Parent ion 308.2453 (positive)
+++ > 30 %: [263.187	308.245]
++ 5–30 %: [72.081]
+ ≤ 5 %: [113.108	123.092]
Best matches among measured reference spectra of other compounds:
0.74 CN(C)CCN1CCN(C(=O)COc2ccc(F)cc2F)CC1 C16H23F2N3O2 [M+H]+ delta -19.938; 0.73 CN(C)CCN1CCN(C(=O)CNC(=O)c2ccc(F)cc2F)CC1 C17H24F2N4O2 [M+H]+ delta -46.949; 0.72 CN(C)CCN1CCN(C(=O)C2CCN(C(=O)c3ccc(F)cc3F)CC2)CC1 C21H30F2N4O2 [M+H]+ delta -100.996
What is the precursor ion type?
[M+H]+
Which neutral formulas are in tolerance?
C16H29N5O (+2.6 ppm), C14H34N3O2P (-2.7 ppm), C15H34ClN3O (-3.3 ppm), C15H33NO5 (+7.0 ppm), C13H33N5OS (-8.3 ppm); 6 CHNOPSFCl formulas within 10 ppm
What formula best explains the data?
C16H29N5O
Assign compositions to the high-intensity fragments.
263.187 C14H23N4O+; 123.092 C7H11N2+; 72.081 C4H10N+
Structure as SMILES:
c1(C(C)C(=O)N2CCN(CCN(C)C)CC2)c(C)n[nH]c1C
MS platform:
Bruker timsTOF Pro 2
Energy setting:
20 eV
CCS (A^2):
170.1
